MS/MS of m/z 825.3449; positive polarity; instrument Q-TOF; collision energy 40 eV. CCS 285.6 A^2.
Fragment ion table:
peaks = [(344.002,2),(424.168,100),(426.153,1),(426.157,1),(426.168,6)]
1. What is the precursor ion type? [2M+Na]+
2. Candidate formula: C21H27N3O3S
3. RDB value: 10
